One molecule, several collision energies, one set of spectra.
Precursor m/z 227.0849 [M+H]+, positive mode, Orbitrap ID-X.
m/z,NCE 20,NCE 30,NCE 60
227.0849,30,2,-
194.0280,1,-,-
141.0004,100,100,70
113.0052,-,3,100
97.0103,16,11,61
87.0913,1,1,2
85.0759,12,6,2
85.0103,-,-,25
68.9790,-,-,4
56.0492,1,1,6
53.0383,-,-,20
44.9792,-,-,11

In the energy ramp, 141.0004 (C6H5O2S+) starts as the base peak and 113.0052 (C5H5OS+) ends as it.
1. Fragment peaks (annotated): 141.0004 C6H5O2S+, 113.0052 C5H5OS+, 97.0103 C5H5S+, 85.0759 C4H9N2+, 85.0103 C4H5S+, 53.0383 C4H5+
2. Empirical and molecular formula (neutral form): C10H14N2O2S
3. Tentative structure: O=C(O)c1ccc(CN2CCNCC2)s1
4. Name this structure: 5-(piperazin-1-ylmethyl)thiophene-2-carboxylic acid
